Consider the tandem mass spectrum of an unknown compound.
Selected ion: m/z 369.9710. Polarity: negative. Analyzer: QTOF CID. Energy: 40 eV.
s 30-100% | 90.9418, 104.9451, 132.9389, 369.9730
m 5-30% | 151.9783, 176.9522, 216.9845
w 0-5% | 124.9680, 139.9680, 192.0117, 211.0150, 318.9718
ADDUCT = [M-H]-
PRECURSOR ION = C11H8ClF3N3O2S2-
FORMULA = C11H9ClF3N3O2S2
RDBE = 7
SMILES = CC(C)(NC(=O)c1snc(O)c1Cl)c1nc(C(F)(F)F)cs1
